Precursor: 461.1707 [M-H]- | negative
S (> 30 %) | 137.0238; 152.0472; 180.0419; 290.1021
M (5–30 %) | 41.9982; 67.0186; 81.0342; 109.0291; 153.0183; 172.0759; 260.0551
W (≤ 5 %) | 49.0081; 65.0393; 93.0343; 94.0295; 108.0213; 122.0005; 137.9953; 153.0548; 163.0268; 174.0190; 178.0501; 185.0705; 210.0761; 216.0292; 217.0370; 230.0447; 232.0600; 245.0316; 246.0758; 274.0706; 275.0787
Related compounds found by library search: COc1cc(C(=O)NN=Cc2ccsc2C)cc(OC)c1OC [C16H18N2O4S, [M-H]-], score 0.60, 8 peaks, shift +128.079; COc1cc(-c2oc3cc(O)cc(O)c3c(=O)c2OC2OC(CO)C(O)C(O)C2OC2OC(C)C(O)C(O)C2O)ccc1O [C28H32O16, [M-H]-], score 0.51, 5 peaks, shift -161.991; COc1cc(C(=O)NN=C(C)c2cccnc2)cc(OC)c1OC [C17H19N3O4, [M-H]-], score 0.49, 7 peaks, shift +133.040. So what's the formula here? C26H26N2O6. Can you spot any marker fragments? 41.9982 = cyanate. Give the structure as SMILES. COc1cc(C(=O)N(Cc2ccco2)Cc2cc3ccc(C)cc3[nH]c2=O)cc(OC)c1OC. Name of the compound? N-(2-furylmethyl)-N-[(2-hydroxy-7-methyl-3-quinolinyl)methyl]-3,4,5-trimethoxybenzamide. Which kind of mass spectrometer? Orbitrap ID-X, MSn scans merged into one pseudo-MS2. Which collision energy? stepped or merged NCE 20/30/40/60.
